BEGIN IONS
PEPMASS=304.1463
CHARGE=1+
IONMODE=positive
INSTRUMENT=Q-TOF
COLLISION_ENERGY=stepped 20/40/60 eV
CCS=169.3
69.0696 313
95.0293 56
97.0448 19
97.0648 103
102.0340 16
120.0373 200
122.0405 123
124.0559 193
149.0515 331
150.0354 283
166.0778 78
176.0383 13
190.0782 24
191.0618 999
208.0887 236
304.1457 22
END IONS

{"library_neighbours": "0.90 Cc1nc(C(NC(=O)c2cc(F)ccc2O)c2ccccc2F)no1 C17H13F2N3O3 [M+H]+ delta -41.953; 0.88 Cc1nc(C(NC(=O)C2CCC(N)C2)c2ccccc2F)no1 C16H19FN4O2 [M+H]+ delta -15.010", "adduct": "[M+H]+", "formula": "C16H18FN3O2", "smiles": "Cc1nc(C(NC(=O)C2CCCC2)c2ccccc2F)no1"}
